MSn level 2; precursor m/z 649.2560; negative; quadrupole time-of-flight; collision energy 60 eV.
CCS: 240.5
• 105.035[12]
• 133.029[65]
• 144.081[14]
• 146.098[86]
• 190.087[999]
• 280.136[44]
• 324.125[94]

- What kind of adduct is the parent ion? [2M-H]-
- Neutral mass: 325.1314
- So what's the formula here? C19H19NO4
- Composition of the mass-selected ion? C38H37N2O8-
- Compound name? 2-{1-[2-(4-hydroxyphenyl)acetyl]-1,2,3,4-tetrahydroquinolin-4-yl}acetic acid
- Identify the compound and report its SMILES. O=C(O)CC1CCN(C(=O)Cc2ccc(O)cc2)c2ccccc21
